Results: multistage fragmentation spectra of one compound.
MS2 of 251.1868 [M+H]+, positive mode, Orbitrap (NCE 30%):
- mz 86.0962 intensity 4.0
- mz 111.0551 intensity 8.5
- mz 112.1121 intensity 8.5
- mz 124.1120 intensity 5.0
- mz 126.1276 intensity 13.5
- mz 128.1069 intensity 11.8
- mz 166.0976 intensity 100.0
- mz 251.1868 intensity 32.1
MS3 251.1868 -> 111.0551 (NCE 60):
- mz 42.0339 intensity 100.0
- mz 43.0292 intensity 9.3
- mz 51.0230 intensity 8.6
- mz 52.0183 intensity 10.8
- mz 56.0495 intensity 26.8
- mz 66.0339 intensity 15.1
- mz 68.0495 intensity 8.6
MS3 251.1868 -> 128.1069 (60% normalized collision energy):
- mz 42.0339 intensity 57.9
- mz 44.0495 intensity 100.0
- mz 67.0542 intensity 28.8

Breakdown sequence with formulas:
C13H23N4O+ -(C8H16N2)-> C5H7N2O+
FORMULA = C13H22N4O
SMILES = CCN(C(=O)Nc1c(C)nn(CC)c1C)C1CC1
